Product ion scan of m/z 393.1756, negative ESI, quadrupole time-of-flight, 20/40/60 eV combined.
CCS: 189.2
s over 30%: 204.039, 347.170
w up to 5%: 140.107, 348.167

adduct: [M+HCOO]-
formula: C15H23F3N4O2
smiles: C1CCCC(O)C1CN(C)C(=O)NCc1cn(C)nc1C(F)(F)F
